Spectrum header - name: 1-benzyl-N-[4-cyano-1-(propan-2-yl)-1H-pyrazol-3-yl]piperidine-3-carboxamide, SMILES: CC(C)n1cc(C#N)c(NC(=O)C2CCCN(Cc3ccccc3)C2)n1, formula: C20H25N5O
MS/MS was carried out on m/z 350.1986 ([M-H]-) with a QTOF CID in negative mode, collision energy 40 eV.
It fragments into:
strong (>30%): 107.037 [C4H3N4-] 133.016 [C5HN4O-] 308.152 [C17H18N5O-]
medium (5-30%): 149.083 [C7H9N4-] 216.089 [C10H10N5O-] 350.199 [C20H24N5O-]
weak (<5%): 106.028 161.047 [C7H5N4O-]
Collision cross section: 200.0
